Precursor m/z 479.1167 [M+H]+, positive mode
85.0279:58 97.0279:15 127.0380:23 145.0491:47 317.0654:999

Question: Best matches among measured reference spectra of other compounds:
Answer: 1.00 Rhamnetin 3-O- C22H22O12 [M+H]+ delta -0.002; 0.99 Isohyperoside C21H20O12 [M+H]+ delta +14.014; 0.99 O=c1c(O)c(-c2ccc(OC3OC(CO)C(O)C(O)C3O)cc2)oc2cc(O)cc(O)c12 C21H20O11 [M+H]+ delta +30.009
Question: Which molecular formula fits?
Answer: C22H22O12
Question: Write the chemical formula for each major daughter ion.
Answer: 317.0654 C16H13O7+, 145.0491 C6H9O4+, 85.0279 C4H5O2+
Question: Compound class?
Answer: Flavonoids / Flavonoid glycosides
Question: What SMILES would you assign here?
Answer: c1cc(-c2oc3cc(O)cc(O)c3c(=O)c2OC2OC(CO)C(O)C(O)C2O)cc(OC)c1O
Question: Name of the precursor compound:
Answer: isorhamnetin-3-O-glucoside
Question: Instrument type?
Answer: Orbitrap ID-X
Question: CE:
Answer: NCE 15
